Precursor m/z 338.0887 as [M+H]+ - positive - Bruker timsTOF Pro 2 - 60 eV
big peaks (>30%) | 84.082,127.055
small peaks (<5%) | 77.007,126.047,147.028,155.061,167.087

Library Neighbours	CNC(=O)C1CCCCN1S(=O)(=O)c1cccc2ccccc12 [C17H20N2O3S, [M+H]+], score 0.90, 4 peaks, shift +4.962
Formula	C16H19NO3S2
Precursor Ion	C16H20NO3S2+
Fragments	127.055 C10H7+; 126.047 C10H6+; 84.082 C5H10N+
Groups	sulfonamide, benzene ring
Smiles	CC1(C)CN(S(=O)(=O)c2ccc3ccccc3c2)CCS1=O
